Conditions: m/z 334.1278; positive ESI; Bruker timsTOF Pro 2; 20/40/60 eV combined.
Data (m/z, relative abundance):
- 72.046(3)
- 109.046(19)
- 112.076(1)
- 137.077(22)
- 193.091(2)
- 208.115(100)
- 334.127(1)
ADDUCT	[M+H]+
NEUTRAL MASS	333.1199
PRECURSOR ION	C18H21FNO2S+
DIAGNOSTIC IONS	109.046 = fluorobenzyl
FORMULA	C18H20FNO2S
SMILES	CC(C)(C(=O)NCCS(=O)c1ccccc1)c1ccc(F)cc1
